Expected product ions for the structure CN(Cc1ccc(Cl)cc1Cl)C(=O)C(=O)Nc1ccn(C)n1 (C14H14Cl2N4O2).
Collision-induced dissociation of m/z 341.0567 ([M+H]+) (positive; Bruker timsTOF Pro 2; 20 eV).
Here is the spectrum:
* m/z 124.0514 (11)
* m/z 136.0514 (26)
* m/z 158.9770 (100)
* m/z 190.0191 (6)
* m/z 256.0407 (13)
* m/z 282.0196 (22)
* m/z 341.0566 (30)
CCS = 180.5
